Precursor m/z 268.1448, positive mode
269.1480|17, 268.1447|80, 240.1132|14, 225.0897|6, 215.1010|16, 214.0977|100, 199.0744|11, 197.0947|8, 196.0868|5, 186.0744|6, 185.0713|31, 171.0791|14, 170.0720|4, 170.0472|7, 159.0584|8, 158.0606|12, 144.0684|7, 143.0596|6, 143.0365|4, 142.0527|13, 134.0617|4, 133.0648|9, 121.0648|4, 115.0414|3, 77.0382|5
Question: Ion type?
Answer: [M+H-NH3]+
Question: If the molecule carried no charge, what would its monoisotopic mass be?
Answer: 284.1637
Question: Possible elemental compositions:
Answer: C16H20N4O (+1.3 ppm), C13H21FN4O2 (-2.8 ppm), C15H24O5 (+6.0 ppm), C11H26FN2O3P (-8.6 ppm); 17 CHNOPSFCl formulas within 10 ppm
Question: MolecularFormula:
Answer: C16H20N4O
Question: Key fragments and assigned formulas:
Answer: 240.1132 C14H14N3O+; 214.0977 C12H12N3O+; 185.0713 C11H9N2O+
Question: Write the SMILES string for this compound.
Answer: COc1ccc(-c2ccnc(N3CCC(N)CC3)n2)cc1
Question: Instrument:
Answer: Bruker timsTOF Pro 2
Question: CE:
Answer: stepped 20/40/60 eV
Question: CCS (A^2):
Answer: 163.0
